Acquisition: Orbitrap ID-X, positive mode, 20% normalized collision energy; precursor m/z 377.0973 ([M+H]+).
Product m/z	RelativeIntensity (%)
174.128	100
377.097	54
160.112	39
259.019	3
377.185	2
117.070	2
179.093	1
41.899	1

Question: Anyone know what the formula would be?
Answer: C17H21BrN4O
Question: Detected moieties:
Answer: tertiary amine, benzene ring, piperidine, aryl bromide
Question: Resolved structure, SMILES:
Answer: CN1CC(Nc2cnn(C)c(=O)c2Br)CC(c2ccccc2)C1
